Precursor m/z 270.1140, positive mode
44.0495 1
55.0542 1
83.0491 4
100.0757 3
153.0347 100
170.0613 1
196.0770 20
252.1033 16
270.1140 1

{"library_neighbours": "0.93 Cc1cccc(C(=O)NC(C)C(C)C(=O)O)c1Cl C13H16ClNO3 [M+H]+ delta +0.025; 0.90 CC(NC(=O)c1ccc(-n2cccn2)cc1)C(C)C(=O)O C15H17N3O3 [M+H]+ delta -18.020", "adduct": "[M+H]+", "candidate_formulas": "C13H16FNO4 (+1.4 ppm), C11H18F3NOS (+2.2 ppm), C14H12FN5 (-3.5 ppm), C8H17ClFN5O2 (+4.6 ppm); 10 CHNOPSFCl formulas within 5 ppm", "formula": "C13H16FNO4", "fragments": "252.1033 C13H15FNO3+, 196.0770 C10H11FNO2+, 153.0347 C8H6FO2+", "groups": "carboxylic acid, amide, methoxy, benzene ring, aryl fluoride", "smiles": "COc1ccc(C(=O)NC(C)C(C)C(=O)O)c(F)c1", "instrument": "Orbitrap ID-X", "collision_energy": "NCE 20"}
